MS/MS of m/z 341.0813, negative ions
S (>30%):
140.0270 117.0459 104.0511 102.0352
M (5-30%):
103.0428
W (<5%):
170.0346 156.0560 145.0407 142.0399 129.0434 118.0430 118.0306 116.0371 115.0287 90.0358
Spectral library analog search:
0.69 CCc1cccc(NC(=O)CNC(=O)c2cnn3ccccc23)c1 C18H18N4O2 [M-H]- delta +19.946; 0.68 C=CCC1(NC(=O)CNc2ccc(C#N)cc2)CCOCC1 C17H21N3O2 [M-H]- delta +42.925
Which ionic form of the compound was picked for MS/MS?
[M-H]-
Candidate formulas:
C17H15ClN4O2 (+0.7 ppm), C10H18N2O11 (-7.3 ppm), C18H18N2OS2 (+7.4 ppm); 105 CHNOPSFCl formulas within 10 ppm
Which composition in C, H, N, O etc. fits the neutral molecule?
C17H15ClN4O2
Fragment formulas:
140.0270 C7H7ClN-, 117.0459 C7H5N2-, 104.0511 C7H6N-, 103.0428 C7H5N-, 102.0352 C7H4N-
In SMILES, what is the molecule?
Cc1ccc(NC(=O)CNC(=O)c2cnn3ccccc23)c(Cl)c1
Instrument:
Bruker timsTOF Pro 2
Energy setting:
60 eV
CCS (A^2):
181.9
